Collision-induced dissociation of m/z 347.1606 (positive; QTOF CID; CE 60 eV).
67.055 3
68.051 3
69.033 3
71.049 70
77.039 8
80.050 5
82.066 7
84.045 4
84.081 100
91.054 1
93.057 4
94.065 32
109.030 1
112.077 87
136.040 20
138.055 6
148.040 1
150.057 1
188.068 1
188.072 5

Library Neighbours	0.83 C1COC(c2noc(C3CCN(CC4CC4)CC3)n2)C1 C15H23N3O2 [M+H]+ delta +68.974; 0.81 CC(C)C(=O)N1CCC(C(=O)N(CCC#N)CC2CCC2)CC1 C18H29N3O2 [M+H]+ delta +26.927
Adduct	[M+H]+
Neutral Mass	346.1529
Formula	C18H22N2O5
Groups	amide; benzene ring; piperidine
Smiles	O=C(Nc1ccc2c(c1)OCO2)C1CCN(C(=O)C2CCCO2)CC1
